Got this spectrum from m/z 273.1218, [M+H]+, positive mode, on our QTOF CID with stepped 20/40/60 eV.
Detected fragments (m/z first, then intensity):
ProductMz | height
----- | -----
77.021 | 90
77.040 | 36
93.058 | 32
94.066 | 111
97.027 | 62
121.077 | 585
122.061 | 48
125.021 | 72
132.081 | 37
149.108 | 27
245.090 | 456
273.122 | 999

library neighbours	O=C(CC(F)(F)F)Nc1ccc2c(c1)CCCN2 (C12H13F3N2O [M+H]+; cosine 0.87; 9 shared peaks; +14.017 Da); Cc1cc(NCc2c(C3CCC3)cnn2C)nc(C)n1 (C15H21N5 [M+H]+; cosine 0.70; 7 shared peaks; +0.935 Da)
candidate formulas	C8H21FN4OS2 (+1.6 ppm), C10H17ClN6O (-2.6 ppm), C13H15F3N2O (+3.2 ppm), C9H22FN2O2PS (+7.9 ppm), C8H16N8OS (-8.3 ppm); 29 CHNOPSFCl formulas within 10 ppm
formula	C13H15F3N2O
fragments	245.090 C11H12F3N2O+, 125.021 C4H4F3O+, 121.077 C7H9N2+, 97.027 C3H4F3+, 93.058 C6H7N+, 77.021 C3H3F2+
neutral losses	C2H4 (ethylene) to 245.090
groups	amide, aniline nitrogen, benzene ring, trifluoromethyl
smiles	C(CC(F)(F)F)C(=O)Nc1ccc2c(c1)CCCN2
name	4,4,4-trifluoro-N-(1,2,3,4-tetrahydroquinolin-6-yl)butanamide
